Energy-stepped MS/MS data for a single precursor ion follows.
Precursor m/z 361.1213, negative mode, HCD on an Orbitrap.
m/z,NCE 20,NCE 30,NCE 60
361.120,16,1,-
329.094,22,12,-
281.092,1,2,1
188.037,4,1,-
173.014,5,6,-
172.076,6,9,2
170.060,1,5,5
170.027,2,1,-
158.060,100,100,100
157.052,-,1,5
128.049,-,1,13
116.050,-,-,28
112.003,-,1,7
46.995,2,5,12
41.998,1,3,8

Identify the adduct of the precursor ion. [M-H]-
Assign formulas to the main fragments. 329.094 C17H17N2O3S-, 158.060 C10H8NO-, 128.049 C9H6N-, 116.050 C8H6N-, 46.995 CH3S-
What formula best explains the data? C18H22N2O4S
Ontology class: Organic acids and derivatives > Carboxylic acids and derivatives > Amino acids, peptides, and analogues
Best-matching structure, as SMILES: COC(=O)C(CCSC)NC(=O)Cn1cc(C(C)=O)c2ccccc21
